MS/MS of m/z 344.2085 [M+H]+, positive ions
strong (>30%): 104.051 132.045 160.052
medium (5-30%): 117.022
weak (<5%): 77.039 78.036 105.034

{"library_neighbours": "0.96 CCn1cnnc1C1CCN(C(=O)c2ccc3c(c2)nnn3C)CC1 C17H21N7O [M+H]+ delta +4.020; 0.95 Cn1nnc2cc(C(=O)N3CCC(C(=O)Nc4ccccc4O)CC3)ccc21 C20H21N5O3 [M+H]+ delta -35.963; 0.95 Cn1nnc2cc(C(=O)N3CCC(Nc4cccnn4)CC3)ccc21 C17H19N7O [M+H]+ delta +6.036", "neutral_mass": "343.2008", "candidate_formulas": "C18H25N5O2 (+1.2 ppm), C16H30N3O3P (-3.7 ppm), C10H26FN7O5 (+9.6 ppm); 28 CHNOPSFCl formulas within 10 ppm", "formula": "C18H25N5O2", "smiles": "c1cc2c(cc1C(=O)N(CCC1CCCCC1)CC(N)=O)nnn2C", "name": "2-[N-(2-cyclohexylethyl)-1-(1-methyl-1H-1,2,3-benzotriazol-5-yl)formamido]acetamide", "instrument": "Bruker timsTOF Pro 2", "collision_energy": "40 eV", "ccs": "191.5"}
